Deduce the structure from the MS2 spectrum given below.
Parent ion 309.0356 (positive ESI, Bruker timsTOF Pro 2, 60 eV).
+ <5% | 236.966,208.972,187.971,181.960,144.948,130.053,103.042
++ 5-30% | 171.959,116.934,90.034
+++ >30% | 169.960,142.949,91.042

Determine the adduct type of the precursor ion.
[M+H]+
Neutral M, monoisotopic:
308.0273
Annotate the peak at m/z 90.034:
C6H4N+
To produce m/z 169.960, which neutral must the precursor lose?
C6H9N3O
Which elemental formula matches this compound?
C12H13BrN4O
double_bond_equivalents:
8
Functional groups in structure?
pyridine; pyrimidine; aryl bromide
Any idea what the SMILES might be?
c1nc(NCc2cc(Br)ccn2)cc(OCC)n1
